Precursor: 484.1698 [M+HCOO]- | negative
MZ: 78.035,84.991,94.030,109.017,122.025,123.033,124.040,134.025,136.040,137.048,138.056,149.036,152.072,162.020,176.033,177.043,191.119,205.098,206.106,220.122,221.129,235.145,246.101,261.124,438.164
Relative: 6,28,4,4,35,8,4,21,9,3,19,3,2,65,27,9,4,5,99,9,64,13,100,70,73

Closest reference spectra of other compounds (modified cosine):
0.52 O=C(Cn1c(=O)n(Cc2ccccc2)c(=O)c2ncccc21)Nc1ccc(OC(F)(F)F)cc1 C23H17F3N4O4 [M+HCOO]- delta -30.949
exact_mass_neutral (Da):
439.1719
Molecular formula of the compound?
C21H24F3N3O4
Precursor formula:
C22H25F3N3O6-
Structure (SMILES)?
c1cc(OC(F)(F)F)ccc1NC(=O)Cn1cc(OC)c(=O)cc1CN1CCCCC1
Which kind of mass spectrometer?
Orbitrap ID-X, MSn scans merged into one pseudo-MS2
Which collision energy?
stepped or merged NCE 15/20/40/60
